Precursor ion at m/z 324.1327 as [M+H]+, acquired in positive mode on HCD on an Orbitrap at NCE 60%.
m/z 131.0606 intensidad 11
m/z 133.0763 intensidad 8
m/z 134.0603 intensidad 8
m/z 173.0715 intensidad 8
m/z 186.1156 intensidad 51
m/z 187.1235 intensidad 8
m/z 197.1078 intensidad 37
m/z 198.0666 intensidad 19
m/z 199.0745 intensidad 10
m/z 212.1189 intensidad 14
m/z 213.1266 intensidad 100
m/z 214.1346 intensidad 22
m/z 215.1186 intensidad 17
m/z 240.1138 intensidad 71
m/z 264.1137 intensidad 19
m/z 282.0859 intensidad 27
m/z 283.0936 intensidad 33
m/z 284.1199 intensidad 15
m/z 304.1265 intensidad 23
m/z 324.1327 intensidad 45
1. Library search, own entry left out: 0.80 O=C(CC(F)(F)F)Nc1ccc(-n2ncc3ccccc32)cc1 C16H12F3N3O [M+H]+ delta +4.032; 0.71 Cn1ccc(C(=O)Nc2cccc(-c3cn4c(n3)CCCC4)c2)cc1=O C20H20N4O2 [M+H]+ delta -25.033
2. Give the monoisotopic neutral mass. 323.1245
3. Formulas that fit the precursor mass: C11H14FN9O2 (-0.1 ppm), C8H18ClF4N7 (+1.8 ppm), C16H16F3N3O (+2.7 ppm), C10H18F5N3O3 (-4.4 ppm); 22 CHNOPSFCl formulas within 5 ppm
4. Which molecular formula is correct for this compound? C16H16F3N3O
5. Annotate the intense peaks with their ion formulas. 283.0936 C13H12F3N3O+; 282.0859 C13H11F3N3O+; 240.1138 C14H14N3O+; 197.1078 C13H13N2+; 186.1156 C12H14N2+
6. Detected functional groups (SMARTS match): amide, benzene ring, imidazole, trifluoromethyl
7. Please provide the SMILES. O=C(CC(F)(F)F)Nc1cccc(-c2cn3c(n2)CCCC3)c1
